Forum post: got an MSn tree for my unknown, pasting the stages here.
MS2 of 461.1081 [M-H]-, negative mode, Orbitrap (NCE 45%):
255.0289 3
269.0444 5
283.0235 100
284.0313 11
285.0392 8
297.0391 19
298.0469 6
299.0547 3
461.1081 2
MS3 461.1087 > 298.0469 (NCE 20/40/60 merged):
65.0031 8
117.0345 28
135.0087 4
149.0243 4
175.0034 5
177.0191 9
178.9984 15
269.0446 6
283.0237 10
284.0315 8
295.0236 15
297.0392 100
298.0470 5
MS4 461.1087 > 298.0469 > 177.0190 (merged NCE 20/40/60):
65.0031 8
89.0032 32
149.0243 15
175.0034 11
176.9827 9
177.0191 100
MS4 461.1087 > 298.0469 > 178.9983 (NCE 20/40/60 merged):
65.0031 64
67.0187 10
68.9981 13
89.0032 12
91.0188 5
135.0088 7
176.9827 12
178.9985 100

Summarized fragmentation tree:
C22H21O11- -(C6H11O5)-> C16H10O6- -(C7H5O2)-> C9H5O4-
Q: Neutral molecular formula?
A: C22H22O11
Q: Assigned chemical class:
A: Flavonoid glycosides
Q: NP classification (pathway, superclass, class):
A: Shikimates and Phenylpropanoids > Flavonoids
Q: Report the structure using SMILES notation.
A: COc1c(OC2OC(CO)C(O)C(O)C2O)cc2oc(-c3ccc(O)cc3)cc(=O)c2c1O
Q: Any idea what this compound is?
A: Homoplantaginin
Q: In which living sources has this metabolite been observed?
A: Salvia rosmarinus, Scutellaria albida, Salvia officinalis, Eriocaulon buergerianum, among others
